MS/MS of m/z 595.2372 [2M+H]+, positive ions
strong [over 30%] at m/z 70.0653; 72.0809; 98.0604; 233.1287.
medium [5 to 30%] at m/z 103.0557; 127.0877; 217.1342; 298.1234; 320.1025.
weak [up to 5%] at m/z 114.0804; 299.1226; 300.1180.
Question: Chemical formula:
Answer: C13H19N3O3S
Question: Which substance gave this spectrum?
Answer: N-[2-(4-sulfamoylphenyl)ethyl]pyrrolidine-1-carboxamide
Question: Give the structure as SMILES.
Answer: NS(=O)(=O)c1ccc(CCNC(=O)N2CCCC2)cc1
Question: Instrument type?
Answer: Bruker timsTOF Pro 2
Question: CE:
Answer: 60 eV
Question: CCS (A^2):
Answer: 226.9
